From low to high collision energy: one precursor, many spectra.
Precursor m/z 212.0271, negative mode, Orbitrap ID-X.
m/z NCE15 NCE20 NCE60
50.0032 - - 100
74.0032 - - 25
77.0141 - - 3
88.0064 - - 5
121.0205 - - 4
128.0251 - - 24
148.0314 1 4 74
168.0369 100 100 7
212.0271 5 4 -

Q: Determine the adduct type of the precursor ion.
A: [M-H]-
Q: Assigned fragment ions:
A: 148.0314 C7H3FN3-; 128.0251 C7H2N3-
Q: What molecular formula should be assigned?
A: C8H5F2N3O2
Q: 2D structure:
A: O=C(O)c1c(C(F)F)nc2cnccn12
